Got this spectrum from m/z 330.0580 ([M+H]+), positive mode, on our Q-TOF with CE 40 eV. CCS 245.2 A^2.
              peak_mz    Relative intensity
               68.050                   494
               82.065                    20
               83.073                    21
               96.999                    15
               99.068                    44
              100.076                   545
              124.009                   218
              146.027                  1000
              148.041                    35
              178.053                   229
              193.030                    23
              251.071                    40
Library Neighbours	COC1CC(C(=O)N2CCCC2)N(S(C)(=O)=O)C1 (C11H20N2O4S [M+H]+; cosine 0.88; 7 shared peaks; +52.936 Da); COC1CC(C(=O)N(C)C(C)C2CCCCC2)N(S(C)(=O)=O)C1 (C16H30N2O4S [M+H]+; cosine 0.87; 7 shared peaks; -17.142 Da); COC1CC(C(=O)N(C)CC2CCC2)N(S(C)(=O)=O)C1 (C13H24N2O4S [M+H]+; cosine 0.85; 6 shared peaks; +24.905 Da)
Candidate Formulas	C12H15N3O4S2 (+1.0 ppm), C20H8FNO3 (+5.8 ppm), C17H13Cl2N3 (+6.3 ppm), C14H13F2NO4S (-7.9 ppm); 85 CHNOPSFCl formulas within 10 ppm
Formula	C12H15N3O4S2
Precursor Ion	C12H16N3O4S2+
Smiles	COC1CC(c2nc(-c3cccs3)no2)N(S(C)(=O)=O)C1
Name	5-[(2R,4S)-1-methanesulfonyl-4-methoxypyrrolidin-2-yl]-3-(thiophen-2-yl)-1,2,4-oxadiazole
